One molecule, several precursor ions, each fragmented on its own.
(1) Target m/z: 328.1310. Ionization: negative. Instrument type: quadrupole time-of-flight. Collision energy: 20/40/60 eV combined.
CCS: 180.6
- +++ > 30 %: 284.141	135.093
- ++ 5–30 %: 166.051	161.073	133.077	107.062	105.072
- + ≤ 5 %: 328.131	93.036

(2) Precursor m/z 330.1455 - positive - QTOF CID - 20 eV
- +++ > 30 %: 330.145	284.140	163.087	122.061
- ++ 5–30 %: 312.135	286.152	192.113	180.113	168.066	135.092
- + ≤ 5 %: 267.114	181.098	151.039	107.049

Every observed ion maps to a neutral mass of 329.1383 from 328.1310 as [M-H]-, 329.1382 from 330.1455 as [M+H]+.
Q: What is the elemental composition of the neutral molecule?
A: C17H19N3O4
Q: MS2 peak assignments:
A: from the [M-H]- precursor, 284.141 C16H18N3O2-; 166.051 C8H8NO3-; 161.073 C9H9N2O-; 135.093 C8H11N2-; 107.062 C6H7N2-
Q: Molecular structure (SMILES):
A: O=C(O)C1c2ccoc2CCN1C(=O)Cc1n[nH]c2c1CCCC2
